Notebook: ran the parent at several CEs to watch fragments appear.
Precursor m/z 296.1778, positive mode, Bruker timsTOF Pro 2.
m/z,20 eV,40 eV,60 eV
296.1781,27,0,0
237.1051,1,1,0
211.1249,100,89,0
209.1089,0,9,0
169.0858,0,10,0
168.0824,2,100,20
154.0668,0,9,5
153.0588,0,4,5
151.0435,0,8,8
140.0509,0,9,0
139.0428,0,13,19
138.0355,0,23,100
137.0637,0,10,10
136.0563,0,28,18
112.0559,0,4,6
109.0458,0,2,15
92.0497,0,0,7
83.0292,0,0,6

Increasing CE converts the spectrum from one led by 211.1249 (C11H16FN2O+) to one led by 138.0355 (C7H5FNO+).
adduct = [M+H]+
fragments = 211.1249 C11H16FN2O+, 168.0824 C9H11FNO+, 139.0428 C7H6FNO+, 138.0355 C7H5FNO+, 136.0563 C8H7FN+, 109.0458 C7H6F+
formula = C15H22FN3O2
name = (2S)-2-amino-1-[4-(4-fluoro-2-methoxyphenyl)piperazin-1-yl]butan-1-one
smiles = CCC(N)C(=O)N1CCN(c2ccc(F)cc2OC)CC1
